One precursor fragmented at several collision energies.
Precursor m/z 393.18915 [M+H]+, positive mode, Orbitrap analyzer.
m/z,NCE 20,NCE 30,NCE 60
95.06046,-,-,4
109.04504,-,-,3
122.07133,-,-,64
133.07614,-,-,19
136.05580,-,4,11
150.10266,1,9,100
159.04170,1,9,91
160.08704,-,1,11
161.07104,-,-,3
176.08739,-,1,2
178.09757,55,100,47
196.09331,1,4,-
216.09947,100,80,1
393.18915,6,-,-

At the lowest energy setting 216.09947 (C11H13F3N+) is the base peak; at the highest, 150.10266 (C8H12N3+) is.
Based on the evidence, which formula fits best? C20H23F3N4O
Top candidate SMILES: NCC1CCCn2ncc(C(=O)N(Cc3ccccc3C(F)(F)F)C3CC3)c21
